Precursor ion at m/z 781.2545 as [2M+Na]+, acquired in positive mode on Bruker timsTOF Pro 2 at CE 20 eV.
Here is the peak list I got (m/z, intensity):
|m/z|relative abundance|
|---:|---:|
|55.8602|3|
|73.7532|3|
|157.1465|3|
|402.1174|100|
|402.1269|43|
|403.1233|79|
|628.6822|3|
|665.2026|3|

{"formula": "C16H21N5O4S", "precursor_ion": "C32H42N10NaO8S2+", "smiles": "c1(S(=O)(=O)NC2CCCN(c3ccnn3C)C2=O)ccc(OCC)nc1", "name": "6-ethoxy-N-[1-(1-methyl-1H-pyrazol-5-yl)-2-oxopiperidin-3-yl]pyridine-3-sulfonamide"}
